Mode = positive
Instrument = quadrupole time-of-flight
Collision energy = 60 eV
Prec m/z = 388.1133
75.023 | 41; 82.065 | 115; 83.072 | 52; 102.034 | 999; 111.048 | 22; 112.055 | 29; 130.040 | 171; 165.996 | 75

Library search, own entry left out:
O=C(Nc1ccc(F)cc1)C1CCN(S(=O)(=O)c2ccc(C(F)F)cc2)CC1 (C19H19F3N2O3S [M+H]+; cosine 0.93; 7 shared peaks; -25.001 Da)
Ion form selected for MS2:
[M+H]+
Possible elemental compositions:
C19H18FN3O3S (+1.9 ppm), C10H21F4N3O6S (-7.0 ppm), C17H18ClN7S (+7.1 ppm); 140 CHNOPSFCl formulas within 10 ppm
Elemental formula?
C19H18FN3O3S
Major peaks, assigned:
165.996 C7H4NO2S+, 102.034 C7H4N+, 83.072 C5H9N+, 82.065 C5H8N+, 75.023 C6H3+
What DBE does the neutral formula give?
12
Groups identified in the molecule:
amide, nitrile, sulfonamide, benzene ring, piperidine, aryl fluoride
Please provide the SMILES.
N#Cc1ccc(S(=O)(=O)N2CCC(C(=O)Nc3ccc(F)cc3)CC2)cc1
Identity:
1-(4-cyanobenzenesulfonyl)-N-(4-fluorophenyl)piperidine-4-carboxamide
